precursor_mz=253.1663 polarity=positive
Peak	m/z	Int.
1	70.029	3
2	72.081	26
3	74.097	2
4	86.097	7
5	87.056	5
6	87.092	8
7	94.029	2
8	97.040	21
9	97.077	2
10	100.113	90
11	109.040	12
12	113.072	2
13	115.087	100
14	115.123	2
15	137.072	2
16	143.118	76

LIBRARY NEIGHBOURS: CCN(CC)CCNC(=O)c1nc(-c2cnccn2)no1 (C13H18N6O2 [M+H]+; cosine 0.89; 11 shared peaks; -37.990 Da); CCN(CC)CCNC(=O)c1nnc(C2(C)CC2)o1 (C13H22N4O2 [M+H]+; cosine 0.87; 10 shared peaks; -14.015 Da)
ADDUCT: [M+H]+
NEUTRAL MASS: 252.1586
CANDIDATE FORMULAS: C12H20N4O2 (+1.6 ppm), C7H21ClN8 (+5.0 ppm), C11H25ClN2O2 (-5.7 ppm); 6 CHNOPSFCl formulas within 10 ppm
FORMULA: C12H20N4O2
SMILES: CCN(CC)CCNC(=O)c1nc(C2CC2)no1
NAME: 3-cyclopropyl-N-[2-(diethylamino)ethyl]-1,2,4-oxadiazole-5-carboxamide
INSTRUMENT: Bruker timsTOF Pro 2
COLLISION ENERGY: 40 eV
CCS: 164.2
